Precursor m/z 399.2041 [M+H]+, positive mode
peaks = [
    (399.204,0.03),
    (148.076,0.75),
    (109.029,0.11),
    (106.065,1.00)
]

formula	C21H26N4O4
smiles	CC(=O)Nc1ccc(CNC(=O)N2CCC(NC(=O)c3ccoc3C)CC2)cc1
instrument	Bruker timsTOF Pro 2
collision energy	20/40/60 eV combined
ccs	183.3
